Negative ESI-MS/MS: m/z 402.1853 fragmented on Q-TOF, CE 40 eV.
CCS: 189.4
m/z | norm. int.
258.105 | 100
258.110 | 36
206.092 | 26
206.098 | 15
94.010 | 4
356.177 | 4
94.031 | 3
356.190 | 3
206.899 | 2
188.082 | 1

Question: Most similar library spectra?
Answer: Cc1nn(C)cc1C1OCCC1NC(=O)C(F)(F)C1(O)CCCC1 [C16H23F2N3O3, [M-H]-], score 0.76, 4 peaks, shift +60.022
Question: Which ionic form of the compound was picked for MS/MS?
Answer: [M+HCOO]-
Question: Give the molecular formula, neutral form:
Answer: C17H25F2N3O3
Question: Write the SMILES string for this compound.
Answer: Cc1nn(C)cc1C1OCCC1NC(=O)C(F)(F)C1(O)CCCCC1
